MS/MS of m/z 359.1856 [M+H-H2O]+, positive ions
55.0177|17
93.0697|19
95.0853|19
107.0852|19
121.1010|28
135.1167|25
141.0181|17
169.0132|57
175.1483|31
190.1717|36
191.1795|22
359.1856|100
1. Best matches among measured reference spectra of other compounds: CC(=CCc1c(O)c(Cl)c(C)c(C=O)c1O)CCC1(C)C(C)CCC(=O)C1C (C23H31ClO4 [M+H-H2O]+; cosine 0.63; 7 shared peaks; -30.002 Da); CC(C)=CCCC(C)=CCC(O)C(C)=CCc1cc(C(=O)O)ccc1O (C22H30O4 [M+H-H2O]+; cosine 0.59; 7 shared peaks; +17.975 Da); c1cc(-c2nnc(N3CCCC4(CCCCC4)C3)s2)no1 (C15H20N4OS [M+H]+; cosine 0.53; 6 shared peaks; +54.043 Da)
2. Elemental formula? C21H28O6
3. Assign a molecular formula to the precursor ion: C21H27O5+
4. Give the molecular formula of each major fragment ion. 191.1795 C14H23+; 190.1717 C14H22+; 175.1483 C13H19+; 169.0132 C7H5O5+; 135.1167 C10H15+; 121.1010 C9H13+; 107.0852 C8H11+; 95.0853 C7H11+
5. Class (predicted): Naphthopyrans
6. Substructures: carboxylic acid, alcohol
7. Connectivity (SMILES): c12c(oc(C(=O)O)cc1=O)OC1(C)CCC3C(C)(C)C(O)CCC3(C)C1C2
8. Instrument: Orbitrap ID-X
9. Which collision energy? stepped or merged NCE 20/30/60
